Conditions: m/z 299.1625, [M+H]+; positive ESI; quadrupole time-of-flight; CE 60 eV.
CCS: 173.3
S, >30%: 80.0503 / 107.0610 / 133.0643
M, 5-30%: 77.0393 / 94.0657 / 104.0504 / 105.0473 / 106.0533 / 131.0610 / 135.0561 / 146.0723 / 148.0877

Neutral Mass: 298.1542
Formula: C15H18N6O
Smiles: Cc1ncc(C(=O)N2CCCC2c2ccc(N)nn2)c(C)n1
